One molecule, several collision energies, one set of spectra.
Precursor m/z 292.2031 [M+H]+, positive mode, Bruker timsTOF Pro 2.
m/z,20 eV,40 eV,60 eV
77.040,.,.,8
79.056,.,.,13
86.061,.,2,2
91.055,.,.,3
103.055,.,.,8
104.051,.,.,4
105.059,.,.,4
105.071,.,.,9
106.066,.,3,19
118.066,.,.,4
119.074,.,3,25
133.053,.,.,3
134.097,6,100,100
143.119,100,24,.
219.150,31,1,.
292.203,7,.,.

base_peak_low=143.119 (C7H15N2O+); base_peak_high=134.097 (C9H12N+)
{"fragments": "219.150 C13H19N2O+, 143.119 C7H15N2O+, 134.097 C9H12N+, 119.074 C8H9N+, 106.066 C7H8N+, 79.056 C6H7+", "formula": "C16H25N3O2", "name": "N-ethyl-2-[ethyl({[(3-ethylphenyl)carbamoyl]methyl})amino]acetamide", "smiles": "CCNC(=O)CN(CC)CC(=O)Nc1cccc(CC)c1"}
